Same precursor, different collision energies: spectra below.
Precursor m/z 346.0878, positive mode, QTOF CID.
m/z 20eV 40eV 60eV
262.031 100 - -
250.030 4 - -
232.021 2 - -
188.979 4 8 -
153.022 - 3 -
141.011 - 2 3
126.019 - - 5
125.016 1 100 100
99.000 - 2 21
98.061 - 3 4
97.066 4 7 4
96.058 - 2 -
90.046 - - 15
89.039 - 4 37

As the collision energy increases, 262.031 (C10H13ClNO3S+) gives way to 125.016 (C7H6Cl+) as the dominant ion.
The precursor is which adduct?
[M+H]+
Which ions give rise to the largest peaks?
262.031 C10H13ClNO3S+, 125.016 C7H6Cl+, 89.039 C7H5+
State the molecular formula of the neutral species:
C15H20ClNO4S
Assigned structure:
Cc1cccc(Cl)c1S(=O)(=O)N1CCOC2(CCCOC2)C1
